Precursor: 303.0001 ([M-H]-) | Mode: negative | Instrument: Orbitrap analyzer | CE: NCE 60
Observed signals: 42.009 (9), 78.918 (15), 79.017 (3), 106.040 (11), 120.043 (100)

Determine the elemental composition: C11H9BrN6
Propose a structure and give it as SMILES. Cc1[nH]ncc1-c1nnnn1-c1ccc(Br)cc1
